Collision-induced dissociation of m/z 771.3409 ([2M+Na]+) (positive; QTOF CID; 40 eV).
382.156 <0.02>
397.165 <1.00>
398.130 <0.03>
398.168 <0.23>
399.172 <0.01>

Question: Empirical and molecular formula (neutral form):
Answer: C19H23FN4O3
Question: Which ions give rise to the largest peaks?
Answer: 397.165 C19H23FN4NaO3+
